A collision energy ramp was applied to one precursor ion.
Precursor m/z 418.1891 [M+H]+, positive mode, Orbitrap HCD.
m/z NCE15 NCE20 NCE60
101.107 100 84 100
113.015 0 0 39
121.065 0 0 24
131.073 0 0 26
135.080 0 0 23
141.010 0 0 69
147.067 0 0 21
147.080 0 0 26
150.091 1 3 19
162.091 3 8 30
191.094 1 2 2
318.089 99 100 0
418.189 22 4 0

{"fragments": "318.089 C17H17ClNO3+; 162.091 C10H12NO+; 150.091 C9H12NO+; 147.080 C10H11O+; 141.010 C7H6ClO+; 135.080 C9H11O+; 131.073 C9H9N+; 121.065 C8H9O+", "formula": "C22H28ClN3O3", "smiles": "COc1ccc(C(CNC(=O)COc2ccc(Cl)cc2)N2CCN(C)CC2)cc1"}
